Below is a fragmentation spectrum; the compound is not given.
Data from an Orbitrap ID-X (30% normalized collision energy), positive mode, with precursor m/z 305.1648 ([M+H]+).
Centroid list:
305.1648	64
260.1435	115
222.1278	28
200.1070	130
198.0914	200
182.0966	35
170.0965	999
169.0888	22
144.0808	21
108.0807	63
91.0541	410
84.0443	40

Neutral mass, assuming [M+H]+: 305.1648 - 1.0073 = 304.1575 Da.
5 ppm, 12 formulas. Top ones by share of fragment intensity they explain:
C20H20N2O -0.1 ppm, 100%
C10H18F2N8O +1.2 ppm, 99%
C17H21FN2O2 -3.9 ppm, 93%
C13H17FN8 +4.9 ppm, 77%
C20H20N2O was retained as the molecular formula: -0.1 ppm, RDBE 12, best fragment agreement.
Breaking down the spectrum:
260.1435 C19H18N+, loss of formamide (or NH3 + CO) (CH3NO)
200.1070 C13H14NO+, loss of C7H7N
198.0914 C13H12NO+, loss of C7H9N
170.0965 C12H12N+, loss of C8H9NO
91.0541 C7H7+, loss of C13H14N2O; benzyl/tropylium
Explained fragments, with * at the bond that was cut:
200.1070 *C(=O)CCC(*)c1c(C)[nH]c2ccccc12
198.0914 *C(=O)CCC(*)c1c(C)[nH]c2ccccc12
170.0965 *CCC(*)c1c(C)[nH]c2ccccc12
91.0541 *Cc1ccccc1
Verdict: Cc1[nH]c2ccccc2c1C1CCC(=O)N1Cc1ccccc1 (formula C20H20N2O).
